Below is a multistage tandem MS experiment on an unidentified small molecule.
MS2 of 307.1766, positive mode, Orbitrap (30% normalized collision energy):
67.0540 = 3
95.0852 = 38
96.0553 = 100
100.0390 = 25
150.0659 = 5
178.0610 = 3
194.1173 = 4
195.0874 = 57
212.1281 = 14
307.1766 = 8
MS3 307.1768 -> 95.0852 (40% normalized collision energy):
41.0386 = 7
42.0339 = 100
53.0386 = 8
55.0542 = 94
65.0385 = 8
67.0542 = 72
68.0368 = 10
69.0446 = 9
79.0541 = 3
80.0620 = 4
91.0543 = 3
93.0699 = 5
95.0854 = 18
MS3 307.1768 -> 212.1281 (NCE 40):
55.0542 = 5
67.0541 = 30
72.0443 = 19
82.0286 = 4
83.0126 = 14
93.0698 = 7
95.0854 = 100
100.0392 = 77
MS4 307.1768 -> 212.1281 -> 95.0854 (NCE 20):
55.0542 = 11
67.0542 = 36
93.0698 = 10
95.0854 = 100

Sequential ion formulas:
C15H23N4O3+ -(C8H12N4O3)-> C7H11+
C15H23N4O3+ -(C4H5N3)-> C11H18NO3+ -(C4H7NO3)-> C7H11+
- How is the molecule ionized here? [M+H]+
- Molecular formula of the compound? C15H22N4O3
- Structural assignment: O=C(NC1CCC(CO)CC1)C1CC(=O)N(c2cn[nH]c2)C1
